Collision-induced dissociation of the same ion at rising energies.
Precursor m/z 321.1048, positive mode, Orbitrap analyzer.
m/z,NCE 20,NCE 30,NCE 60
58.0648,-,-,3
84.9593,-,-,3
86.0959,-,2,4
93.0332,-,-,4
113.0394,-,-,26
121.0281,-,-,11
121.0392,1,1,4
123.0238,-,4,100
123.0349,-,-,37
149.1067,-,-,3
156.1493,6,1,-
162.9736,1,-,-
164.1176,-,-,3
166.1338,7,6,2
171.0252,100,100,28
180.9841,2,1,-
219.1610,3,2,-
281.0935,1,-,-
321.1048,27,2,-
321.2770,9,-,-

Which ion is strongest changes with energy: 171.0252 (C8H5F2O2+) at the low end, 123.0238 (C7H4FO+) at the high end.
ADDUCT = [M+H]+
FRAGMENTS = 171.0252 C8H5F2O2+, 123.0238 C7H4FO+, 121.0281 C7H5O2+
FORMULA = C16H14F2N2O3
SMILES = O=C(c1ccccc1OC(F)F)N1CC(C)Oc2ncccc21
